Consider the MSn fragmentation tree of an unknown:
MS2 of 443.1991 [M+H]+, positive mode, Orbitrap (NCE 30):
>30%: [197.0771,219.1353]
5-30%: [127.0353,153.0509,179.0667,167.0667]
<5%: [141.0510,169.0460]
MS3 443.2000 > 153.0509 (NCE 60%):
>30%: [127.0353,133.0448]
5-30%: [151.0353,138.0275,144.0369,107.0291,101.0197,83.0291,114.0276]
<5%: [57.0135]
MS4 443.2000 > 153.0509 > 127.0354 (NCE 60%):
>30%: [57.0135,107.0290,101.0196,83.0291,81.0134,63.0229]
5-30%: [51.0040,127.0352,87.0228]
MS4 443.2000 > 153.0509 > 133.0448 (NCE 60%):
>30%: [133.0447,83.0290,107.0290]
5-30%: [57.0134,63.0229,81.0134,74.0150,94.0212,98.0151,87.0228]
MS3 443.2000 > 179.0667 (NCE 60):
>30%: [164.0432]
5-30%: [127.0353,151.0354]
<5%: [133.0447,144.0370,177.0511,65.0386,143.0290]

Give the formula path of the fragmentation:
C22H25F2N6O2+ -(C13H18N6O2)-> C9H7F2+ -(C2H2)-> C7H5F2+
C22H25F2N6O2+ -(C13H18N6O2)-> C9H7F2+ -(FH)-> C9H6F+
C22H25F2N6O2+ -(C11H16N6O2)-> C11H9F2+
Give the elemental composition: C22H24F2N6O2. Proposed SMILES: CC1CN(C(=O)C2(c3ccc(F)cc3F)CCOCC2)CCN1c1nccn2cnnc12.
